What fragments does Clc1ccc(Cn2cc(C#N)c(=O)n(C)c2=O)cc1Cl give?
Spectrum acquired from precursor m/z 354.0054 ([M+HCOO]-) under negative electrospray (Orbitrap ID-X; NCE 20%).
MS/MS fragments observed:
44.9976 (100%)
109.0401 (39%) [C5H5N2O-]
310.0149 (37%) [C13H10Cl2N3O2-]
252.9933 (17%) [C11H7Cl2N2O-]
307.9994 (8%) [C13H8Cl2N3O2-]
250.9777 (8%) [C11H5Cl2N2O-]
52.0187 (5%)
